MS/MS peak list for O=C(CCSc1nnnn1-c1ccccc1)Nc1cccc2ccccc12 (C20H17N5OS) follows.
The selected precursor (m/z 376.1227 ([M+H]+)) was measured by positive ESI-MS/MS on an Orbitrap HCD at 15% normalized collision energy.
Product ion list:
High [30-100%]: 198.0912 [C13H12NO+], 233.0493 [C10H9N4OS+] | Mid [5-30%]: 151.0320, 230.0634 [C13H12NOS+], 376.1238 [C20H18N5OS+] | Low [0-5%]: 55.0177 [C3H3O+]
